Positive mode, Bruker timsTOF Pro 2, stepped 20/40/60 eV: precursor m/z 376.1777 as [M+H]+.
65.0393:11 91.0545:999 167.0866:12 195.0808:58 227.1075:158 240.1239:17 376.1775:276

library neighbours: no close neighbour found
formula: C21H21N5O2
diagnostic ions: 91.0545 = benzyl/tropylium
groups: methoxy; benzene ring; pyrimidine
smiles: COc1cc(CNc2cc(C)nc3ncnn23)ccc1OCc1ccccc1
name: N-{[4-(benzyloxy)-3-methoxyphenyl]methyl}-5-methyl-[1,2,4]triazolo[1,5-a]pyrimidin-7-amine
